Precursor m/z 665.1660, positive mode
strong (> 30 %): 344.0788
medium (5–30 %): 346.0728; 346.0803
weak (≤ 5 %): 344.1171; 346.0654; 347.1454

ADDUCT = [2M+Na]+
FORMULA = C15H16ClN3O3
INSTRUMENT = Bruker timsTOF Pro 2
COLLISION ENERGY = 20 eV
CCS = 238.1
